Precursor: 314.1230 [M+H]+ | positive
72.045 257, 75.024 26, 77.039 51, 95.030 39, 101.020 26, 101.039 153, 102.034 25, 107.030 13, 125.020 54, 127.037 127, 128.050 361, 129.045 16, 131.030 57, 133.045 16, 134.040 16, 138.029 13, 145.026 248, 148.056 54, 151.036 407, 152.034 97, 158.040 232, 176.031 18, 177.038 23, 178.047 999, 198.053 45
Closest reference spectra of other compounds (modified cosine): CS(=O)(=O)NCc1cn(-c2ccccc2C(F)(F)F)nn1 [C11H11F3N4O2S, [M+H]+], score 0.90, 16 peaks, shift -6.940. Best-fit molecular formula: C13H14F3N5O. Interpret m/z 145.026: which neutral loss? C6H11N5O. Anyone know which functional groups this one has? urea, benzene ring, trifluoromethyl. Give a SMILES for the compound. CN(C)C(=O)NCc1cn(-c2ccccc2C(F)(F)F)nn1. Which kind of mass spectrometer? Bruker timsTOF Pro 2. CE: 60 eV. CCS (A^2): 166.2.
